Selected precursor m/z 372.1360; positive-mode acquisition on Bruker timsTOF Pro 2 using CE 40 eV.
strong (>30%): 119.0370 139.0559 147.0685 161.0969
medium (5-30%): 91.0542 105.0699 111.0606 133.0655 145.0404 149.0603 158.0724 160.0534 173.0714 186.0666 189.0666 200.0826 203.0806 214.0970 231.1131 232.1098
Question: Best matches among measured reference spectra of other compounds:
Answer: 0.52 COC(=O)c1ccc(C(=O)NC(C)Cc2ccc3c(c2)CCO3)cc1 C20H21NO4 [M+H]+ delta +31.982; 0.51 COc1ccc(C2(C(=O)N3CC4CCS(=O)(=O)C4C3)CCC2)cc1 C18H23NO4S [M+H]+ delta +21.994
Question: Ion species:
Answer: [M+H]+
Question: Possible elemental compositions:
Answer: C19H18FN3O4 (+1.6 ppm), C13H20F3N3O6 (-4.6 ppm), C14H27ClFN3OS2 (+5.2 ppm), C20H19F2N3S (+5.3 ppm); 95 CHNOPSFCl formulas within 10 ppm
Question: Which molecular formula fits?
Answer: C19H18FN3O4
Question: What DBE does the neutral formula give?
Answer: 12
Question: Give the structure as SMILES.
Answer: c1cc(OCC)ccc1-c1nonc1NC(=O)C(C)Oc1ccccc1F
